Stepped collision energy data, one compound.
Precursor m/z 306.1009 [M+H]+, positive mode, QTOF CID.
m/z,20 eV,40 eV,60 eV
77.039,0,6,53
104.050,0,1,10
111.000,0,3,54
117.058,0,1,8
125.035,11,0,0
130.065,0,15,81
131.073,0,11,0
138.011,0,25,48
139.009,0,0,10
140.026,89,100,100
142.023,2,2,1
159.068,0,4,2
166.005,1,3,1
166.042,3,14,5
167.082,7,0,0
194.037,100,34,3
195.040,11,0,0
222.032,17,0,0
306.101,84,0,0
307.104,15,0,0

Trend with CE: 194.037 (C10H9ClNO+) dominant early, 140.026 (C7H7ClN+) dominant late.
Formula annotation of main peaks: 194.037 C10H9ClNO+, 166.042 C9H9ClN+, 140.026 C7H7ClN+, 138.011 C7H5ClN+, 131.073 C9H9N+, 130.065 C9H8N+, 125.035 C5H5N2O2+, 111.000 C6H4Cl+
Determine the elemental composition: C15H16ClN3O2
Connectivity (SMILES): CC(C)c1noc(C2CC(=O)N(c3ccccc3Cl)C2)n1
